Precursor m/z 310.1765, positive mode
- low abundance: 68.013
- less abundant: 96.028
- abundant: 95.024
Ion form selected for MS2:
[M+H]+
MONOISOTOPIC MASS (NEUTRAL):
309.1689
Top-ranked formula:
C15H23N3O4
SMILES:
CC(C)(C)n1cc(C(=O)N(CC(=O)O)C2CCOCC2)cn1
Which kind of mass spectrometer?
Bruker timsTOF Pro 2
Which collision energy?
60 eV
CCS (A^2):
175.2
